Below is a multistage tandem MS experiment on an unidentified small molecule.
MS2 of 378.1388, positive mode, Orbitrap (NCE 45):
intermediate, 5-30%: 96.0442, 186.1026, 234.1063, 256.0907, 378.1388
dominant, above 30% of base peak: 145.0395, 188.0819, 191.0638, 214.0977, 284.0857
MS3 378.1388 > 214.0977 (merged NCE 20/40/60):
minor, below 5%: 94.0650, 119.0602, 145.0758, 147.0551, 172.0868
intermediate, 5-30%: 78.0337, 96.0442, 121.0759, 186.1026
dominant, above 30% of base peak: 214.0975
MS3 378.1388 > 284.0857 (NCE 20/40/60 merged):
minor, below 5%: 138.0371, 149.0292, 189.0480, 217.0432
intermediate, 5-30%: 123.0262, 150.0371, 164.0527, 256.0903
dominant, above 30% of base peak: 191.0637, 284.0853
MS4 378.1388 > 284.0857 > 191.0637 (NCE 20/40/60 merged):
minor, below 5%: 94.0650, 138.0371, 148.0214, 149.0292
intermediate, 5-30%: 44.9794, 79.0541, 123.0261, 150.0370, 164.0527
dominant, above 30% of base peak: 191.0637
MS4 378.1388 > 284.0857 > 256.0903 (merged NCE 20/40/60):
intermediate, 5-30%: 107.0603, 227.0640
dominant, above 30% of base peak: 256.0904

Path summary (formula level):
C20H20N5OS+ -(C8H8N2S)-> C12H12N3O+
- Precursor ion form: [M+H]+
- MolecularFormula: C20H19N5OS
- Connectivity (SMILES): Cc1cccc2sc(N3CCN(c4cc(=O)n5ccccc5n4)CC3)nc12
- Proposed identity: 2-[4-(4-methyl-1,3-benzothiazol-2-yl)piperazin-1-yl]-4H-pyrido[1,2-a]pyrimidin-4-one
